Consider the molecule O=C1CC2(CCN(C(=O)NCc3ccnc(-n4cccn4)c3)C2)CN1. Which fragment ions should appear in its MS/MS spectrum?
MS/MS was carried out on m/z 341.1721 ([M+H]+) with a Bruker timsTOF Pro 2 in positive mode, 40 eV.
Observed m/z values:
intense (over 30%): 201.0776
moderate (5 to 30%): 141.1027,112.0762
faint (up to 5%): 159.0792,158.0718,133.0401,131.0684,124.0764,117.0579
CCS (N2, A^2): 173.8
